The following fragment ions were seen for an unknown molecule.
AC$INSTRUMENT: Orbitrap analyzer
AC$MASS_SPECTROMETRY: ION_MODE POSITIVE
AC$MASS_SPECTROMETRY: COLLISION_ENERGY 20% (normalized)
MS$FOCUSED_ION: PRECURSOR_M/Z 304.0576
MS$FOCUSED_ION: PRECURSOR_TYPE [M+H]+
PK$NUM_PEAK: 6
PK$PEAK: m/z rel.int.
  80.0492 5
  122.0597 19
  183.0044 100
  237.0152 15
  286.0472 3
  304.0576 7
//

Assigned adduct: [M+H]+. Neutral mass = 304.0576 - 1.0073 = 303.0503 Da.
Formula: C14H13N3OS2, +1.1 ppm, RDBE 10 (one of 29 candidates at 5 ppm).
My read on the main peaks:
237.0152 C10H9N2OS2+, loss of C4H5N
183.0044 C7H7N2S2+, loss of C7H7NO
122.0597 C7H8NO+, loss of C7H6N2S2
80.0492 C5H6N+, loss of C9H8N2OS2
Observed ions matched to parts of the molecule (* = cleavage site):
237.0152 *CCC(=O)Nc1nc(-c2cccs2)cs1
183.0044 *Nc1nc(-c2cccs2)cs1
122.0597 *C(=O)CCn1cccc1
80.0492 *Cn1cccc1
With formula C14H13N3OS2, the structure that explains the spectrum is O=C(CCn1cccc1)Nc1nc(-c2cccs2)cs1.
